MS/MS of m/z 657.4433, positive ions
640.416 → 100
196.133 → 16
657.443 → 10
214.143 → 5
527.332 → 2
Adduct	[M+NH4]+
Neutral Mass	639.4095
Formula	C33H57N3O9
Precursor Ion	C33H61N4O9+
Name	Enniatin B
Smiles	CC(C)C1OC(=O)C(C(C)C)N(C)C(=O)C(C(C)C)OC(=O)C(C(C)C)N(C)C(=O)C(C(C)C)OC(=O)C(C(C)C)N(C)C1=O
Instrument	Orbitrap ID-X
Collision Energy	NCE 15
